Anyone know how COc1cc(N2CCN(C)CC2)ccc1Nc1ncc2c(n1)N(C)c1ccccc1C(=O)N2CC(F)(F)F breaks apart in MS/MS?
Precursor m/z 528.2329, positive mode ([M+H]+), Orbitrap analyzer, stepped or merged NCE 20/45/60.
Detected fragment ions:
strong (>30%): 528.2340 70.0649 191.1180 58.0650 71.0727
medium (5-30%): 162.0914 206.1415 430.2137 399.1942 282.0855 149.0834 134.0596
